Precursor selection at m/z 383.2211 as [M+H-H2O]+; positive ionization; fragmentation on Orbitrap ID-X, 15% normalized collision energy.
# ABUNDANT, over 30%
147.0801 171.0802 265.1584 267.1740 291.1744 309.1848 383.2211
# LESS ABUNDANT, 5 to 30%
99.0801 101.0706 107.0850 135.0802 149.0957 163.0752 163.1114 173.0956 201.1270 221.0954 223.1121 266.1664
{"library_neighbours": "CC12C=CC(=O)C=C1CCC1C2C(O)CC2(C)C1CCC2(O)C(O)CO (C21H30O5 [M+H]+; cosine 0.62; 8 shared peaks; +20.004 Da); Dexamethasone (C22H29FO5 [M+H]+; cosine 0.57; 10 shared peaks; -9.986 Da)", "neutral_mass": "400.2250", "formula": "C24H32O5", "groups": "ester; ketone; alcohol; steroid-type tetracycle", "name": "deprodone propionate", "smiles": "CCC(=O)OC1(C(C)=O)CCC2C3CCC4=CC(=O)C=CC4(C)C3C(O)CC21C"}
